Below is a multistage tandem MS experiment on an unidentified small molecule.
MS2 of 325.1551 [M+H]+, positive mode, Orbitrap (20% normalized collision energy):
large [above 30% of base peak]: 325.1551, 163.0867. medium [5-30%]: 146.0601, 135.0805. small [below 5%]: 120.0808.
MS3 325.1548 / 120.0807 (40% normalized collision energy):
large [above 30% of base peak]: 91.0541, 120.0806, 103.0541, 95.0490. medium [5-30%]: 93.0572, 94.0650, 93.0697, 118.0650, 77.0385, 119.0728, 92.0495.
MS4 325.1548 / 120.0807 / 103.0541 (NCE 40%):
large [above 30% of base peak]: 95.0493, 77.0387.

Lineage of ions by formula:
C19H21N2O3+, minus C11H11NO3 gives C8H10N+, minus H3N gives C8H7+
{"formula": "C19H20N2O3", "smiles": "O=C(Cc1ccc(C)c(OC)c1)Nc1cccc2c1CCNC2=O", "name": "2-(3-methoxy-4-methylphenyl)-N-(1-oxo-1,2,3,4-tetrahydroisoquinolin-5-yl)acetamide"}
